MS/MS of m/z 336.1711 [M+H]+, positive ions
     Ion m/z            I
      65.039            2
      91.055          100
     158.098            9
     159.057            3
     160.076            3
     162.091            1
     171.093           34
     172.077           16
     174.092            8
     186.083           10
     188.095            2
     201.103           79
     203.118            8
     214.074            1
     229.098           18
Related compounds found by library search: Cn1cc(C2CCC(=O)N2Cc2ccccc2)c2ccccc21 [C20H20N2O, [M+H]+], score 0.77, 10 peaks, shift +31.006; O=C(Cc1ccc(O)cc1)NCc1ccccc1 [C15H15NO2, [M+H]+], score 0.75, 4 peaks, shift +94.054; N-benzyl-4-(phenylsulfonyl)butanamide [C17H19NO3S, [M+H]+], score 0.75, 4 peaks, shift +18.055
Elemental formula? C20H21N3O2
Write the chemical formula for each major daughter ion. 229.098 C13H13N2O2+; 201.103 C12H13N2O+; 172.077 C11H10NO+; 171.093 C11H11N2+; 91.055 C7H7+
Neutral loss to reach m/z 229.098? C7H9N
List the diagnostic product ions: 91.055 = benzyl/tropylium
Q: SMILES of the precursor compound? CC(C)c1ccc2nc(CC(=O)NCc3ccccc3)[nH]c(=O)c2c1
Instrument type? Bruker timsTOF Pro 2
CE: 40 eV
Collision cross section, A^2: 190.8
